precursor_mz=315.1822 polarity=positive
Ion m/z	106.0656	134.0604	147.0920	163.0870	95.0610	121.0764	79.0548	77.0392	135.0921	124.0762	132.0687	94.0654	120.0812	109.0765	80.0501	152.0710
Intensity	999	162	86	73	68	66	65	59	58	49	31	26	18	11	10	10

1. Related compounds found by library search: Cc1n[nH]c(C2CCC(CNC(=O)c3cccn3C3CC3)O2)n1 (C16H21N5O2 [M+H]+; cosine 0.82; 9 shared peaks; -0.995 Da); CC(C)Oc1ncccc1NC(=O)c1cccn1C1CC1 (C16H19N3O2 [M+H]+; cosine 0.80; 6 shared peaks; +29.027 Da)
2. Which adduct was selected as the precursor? [M+H]+
3. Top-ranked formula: C17H22N4O2
4. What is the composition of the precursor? C17H23N4O2+
5. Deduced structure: CCc1ccnc(C(=O)N2CC(CO)C(c3cnn(C)c3)C2)c1
6. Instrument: Bruker timsTOF Pro 2
7. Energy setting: 40 eV
8. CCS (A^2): 181.8
